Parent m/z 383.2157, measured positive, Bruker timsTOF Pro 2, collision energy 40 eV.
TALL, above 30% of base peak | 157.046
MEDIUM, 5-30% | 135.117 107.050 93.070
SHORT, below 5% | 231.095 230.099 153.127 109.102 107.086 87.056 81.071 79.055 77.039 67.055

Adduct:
[M+H]+
State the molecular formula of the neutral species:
C20H28F2N2O3
Fragment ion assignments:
157.046 C8H7F2O+, 135.117 C10H15+, 107.050 C7H7O+
Substructures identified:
urea; benzene ring
Structure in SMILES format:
CN(Cc1ccc(OC(F)F)cc1)C(=O)NC1CCOC2(CCCCC2)C1
So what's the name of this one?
3-{[4-(difluoromethoxy)phenyl]methyl}-3-methyl-1-{1-oxaspiro[5.5]undecan-4-yl}urea
